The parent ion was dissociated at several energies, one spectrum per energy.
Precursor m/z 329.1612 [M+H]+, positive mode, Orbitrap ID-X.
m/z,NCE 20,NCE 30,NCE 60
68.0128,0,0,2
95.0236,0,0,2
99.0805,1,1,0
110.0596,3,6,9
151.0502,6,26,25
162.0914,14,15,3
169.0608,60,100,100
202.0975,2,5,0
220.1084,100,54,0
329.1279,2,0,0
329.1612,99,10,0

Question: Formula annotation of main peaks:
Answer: 220.1084 C11H14N3O2+, 162.0914 C10H12NO+, 151.0502 C7H7N2O2+
Question: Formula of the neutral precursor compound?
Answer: C17H20N4O3
Question: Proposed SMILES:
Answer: Cc1cccc(OC2CCN(C(=O)c3cc4n(n3)CCCO4)C2)n1
